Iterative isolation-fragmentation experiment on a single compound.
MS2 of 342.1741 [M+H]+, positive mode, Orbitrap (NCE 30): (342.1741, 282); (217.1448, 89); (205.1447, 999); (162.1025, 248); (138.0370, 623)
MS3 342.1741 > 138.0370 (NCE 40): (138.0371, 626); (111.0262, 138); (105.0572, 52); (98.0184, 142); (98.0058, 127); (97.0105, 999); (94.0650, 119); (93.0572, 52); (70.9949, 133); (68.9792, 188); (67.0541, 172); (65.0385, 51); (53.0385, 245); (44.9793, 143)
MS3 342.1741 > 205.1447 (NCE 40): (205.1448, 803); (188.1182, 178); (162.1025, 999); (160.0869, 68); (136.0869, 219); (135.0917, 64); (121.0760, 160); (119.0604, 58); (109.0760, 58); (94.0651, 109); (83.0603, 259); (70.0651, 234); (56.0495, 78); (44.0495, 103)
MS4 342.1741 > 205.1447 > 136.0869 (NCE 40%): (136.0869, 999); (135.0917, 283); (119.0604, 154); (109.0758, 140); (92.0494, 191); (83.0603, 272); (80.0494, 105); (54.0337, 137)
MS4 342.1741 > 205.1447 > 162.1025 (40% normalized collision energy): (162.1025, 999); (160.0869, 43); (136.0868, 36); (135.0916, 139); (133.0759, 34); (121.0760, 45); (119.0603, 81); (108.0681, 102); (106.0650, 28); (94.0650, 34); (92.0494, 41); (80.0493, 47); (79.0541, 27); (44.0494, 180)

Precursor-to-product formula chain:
C18H24N5S+ -(C11H16N4)-> C7H8NS+
C18H24N5S+ -(C7H7NS)-> C11H17N4+ -(C4H7N)-> C7H10N3+
C18H24N5S+ -(C7H7NS)-> C11H17N4+ -(C2H5N)-> C9H12N3+
1. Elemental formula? C18H23N5S
2. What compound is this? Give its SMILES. c1cc(N2CCN(Cc3nc4c(s3)CCC4)CC2)nnc1C1CC1
